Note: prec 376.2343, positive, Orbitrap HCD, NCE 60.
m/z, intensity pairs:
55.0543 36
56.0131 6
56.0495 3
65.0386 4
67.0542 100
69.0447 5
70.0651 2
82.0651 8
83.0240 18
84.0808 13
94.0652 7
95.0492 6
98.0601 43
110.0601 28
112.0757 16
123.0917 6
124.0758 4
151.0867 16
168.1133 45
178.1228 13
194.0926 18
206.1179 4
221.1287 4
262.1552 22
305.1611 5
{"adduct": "[M+H]+", "formula": "C19H29N5O3", "groups": "amide, urea, piperidine, pyrrolidine", "smiles": "n1c(C)noc1C1CCN(C(=O)C2CCN(C(=O)N3CCCC3)CC2)CC1"}
